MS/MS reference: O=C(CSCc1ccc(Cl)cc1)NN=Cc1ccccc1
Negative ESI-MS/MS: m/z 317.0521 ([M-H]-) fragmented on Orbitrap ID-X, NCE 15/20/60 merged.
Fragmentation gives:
{"msms": [[119.0609, 100], [91.0549, 28], [317.0509, 17], [161.0711, 15], [283.0634, 9], [117.0456, 7]]}
